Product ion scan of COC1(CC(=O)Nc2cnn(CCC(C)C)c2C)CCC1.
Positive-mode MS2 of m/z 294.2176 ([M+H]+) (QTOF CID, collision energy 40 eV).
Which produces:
s (above 30% of base peak): 110.0721 [C5H8N3+], 124.0512 [C5H6N3O+], 166.1345 [C9H16N3+], 194.1297 [C10H16N3O+]
m (5-30%): 85.0652 [C5H9O+], 96.0560 [C4H6N3+], 150.1036 [C8H12N3+], 164.0825 [C8H10N3O+], 168.1498 [C9H18N3+], 192.1138 [C10H14N3O+], 234.1602 [C13H20N3O+], 262.1931 [C15H24N3O+]
CCS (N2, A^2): 177.5
